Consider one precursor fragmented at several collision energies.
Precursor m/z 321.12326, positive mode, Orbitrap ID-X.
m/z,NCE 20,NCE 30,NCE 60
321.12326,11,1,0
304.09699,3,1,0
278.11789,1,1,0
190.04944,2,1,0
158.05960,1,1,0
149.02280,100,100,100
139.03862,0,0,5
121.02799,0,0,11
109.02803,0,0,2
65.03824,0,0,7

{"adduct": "[M+H-H2O]+", "fragments": "149.02280 C8H5O3+; 121.02799 C7H5O2+", "formula": "C19H18N2O4", "smiles": "c12ccc(C(=O)NCC(O)c3ccc4c(ccn4C)c3)cc1OCO2"}
